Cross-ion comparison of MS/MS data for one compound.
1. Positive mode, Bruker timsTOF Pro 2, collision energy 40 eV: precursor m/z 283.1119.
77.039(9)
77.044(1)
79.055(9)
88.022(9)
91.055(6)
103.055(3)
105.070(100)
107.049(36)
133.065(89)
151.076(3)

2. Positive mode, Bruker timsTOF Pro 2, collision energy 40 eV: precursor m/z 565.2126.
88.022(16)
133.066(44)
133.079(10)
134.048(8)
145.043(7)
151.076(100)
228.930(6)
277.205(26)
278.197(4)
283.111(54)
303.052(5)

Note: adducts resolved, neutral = 282.1046 from 283.1119 as [M+H]+; 282.1027 from 565.2126 as [2M+H]+.
{"formula": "C13H18N2O3S", "fragments": "from the [M+H]+ precursor, 133.065 C9H9O+; 107.049 C7H7O+; 105.070 C8H9+; 88.022 C3H6NS+; 77.039 C6H5+", "smiles": "O=C(NCc1ccccc1OCCO)C1CSCN1"}
